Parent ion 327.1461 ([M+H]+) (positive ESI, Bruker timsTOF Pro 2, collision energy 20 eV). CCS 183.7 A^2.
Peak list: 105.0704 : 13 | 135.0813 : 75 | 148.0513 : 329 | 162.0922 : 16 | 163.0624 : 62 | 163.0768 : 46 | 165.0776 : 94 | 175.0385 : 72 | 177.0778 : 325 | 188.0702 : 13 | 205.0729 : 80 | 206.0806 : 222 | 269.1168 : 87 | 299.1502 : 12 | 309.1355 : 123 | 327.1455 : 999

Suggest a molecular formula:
C17H18N4O3
For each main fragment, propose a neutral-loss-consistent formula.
309.1355 C17H17N4O2+; 177.0778 C8H9N4O+; 148.0513 C7H6N3O+
Propose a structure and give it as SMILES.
Cc1cccc(C)c1OCC(=O)NCc1nc(-c2ccco2)n[nH]1
